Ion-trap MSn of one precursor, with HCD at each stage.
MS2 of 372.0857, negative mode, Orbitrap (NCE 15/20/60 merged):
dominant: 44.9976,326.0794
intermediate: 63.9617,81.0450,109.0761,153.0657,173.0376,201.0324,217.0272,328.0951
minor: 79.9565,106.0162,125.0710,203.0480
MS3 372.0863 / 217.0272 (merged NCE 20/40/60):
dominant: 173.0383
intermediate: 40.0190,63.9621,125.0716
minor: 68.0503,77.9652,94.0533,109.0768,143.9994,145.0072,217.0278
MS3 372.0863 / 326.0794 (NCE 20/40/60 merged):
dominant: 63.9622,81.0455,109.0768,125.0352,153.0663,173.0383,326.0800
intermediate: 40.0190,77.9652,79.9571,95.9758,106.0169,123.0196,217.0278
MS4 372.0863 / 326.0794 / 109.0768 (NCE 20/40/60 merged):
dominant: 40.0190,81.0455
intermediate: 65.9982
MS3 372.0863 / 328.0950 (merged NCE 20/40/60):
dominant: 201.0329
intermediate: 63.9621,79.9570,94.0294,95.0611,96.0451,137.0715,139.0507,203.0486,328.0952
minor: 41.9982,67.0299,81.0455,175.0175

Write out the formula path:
C14H18N3O7S-, minus C7H9NO3 gives C7H9N2O4S-
C14H18N3O7S-, minus CH2O2 gives C13H16N3O5S-, minus C7H7NO5S gives C6H9N2-
C14H18N3O7S-, minus CO2 gives C13H18N3O5S-
Adduct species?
[M+HCOO]-
Formula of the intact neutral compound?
C13H17N3O5S
Common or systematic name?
(3,5-DIMETHYL-4-ISOXAZOLYL)METHYL 2-ETHYL-5-METHYL-2H-1,2,6-THIADIAZINE-4-CARBOXYLATE 1,1-DIOXIDE
Can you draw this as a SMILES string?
CCN1C=C(C(=O)OCc2c(C)noc2C)C(C)=NS1(=O)=O
